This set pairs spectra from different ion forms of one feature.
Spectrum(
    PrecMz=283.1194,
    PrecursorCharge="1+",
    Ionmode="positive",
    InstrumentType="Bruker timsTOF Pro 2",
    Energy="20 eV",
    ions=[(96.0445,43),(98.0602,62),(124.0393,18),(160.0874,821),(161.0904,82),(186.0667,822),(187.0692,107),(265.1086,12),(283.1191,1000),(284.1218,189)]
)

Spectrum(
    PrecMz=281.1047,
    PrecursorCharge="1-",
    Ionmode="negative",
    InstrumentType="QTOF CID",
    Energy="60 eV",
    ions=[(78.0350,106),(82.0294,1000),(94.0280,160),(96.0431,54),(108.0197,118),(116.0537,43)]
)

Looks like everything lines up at 282.1121 from 283.1194 as [M+H]+; 282.1120 from 281.1047 as [M-H]- neutral.
Predicted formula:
C15H14N4O2
Which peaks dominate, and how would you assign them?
from the [M+H]+ precursor, 186.0667 C10H8N3O+, 160.0874 C9H10N3+, 98.0602 C5H8NO+, 96.0445 C5H6NO+
Output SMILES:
Cc1cc(CC(=O)Nc2ccnn2-c2ccccc2)no1
